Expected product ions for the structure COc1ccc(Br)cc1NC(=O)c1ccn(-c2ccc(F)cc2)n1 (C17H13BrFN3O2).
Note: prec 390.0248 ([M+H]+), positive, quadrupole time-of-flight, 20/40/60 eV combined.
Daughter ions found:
Large (> 30 %): [189.046]
Medium (5–30 %): [134.040	160.043]
Small (≤ 5 %): [107.030	141.045	161.051	372.015	390.025]
Collision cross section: 183.7
